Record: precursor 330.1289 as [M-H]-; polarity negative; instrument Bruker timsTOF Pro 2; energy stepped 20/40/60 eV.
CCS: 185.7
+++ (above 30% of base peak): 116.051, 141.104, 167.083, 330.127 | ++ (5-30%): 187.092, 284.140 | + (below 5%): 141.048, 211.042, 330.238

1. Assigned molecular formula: C17H21N3O2S
2. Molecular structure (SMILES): CC(C)CNC(=O)C1CSCN1C(=O)c1c[nH]c2ccccc12
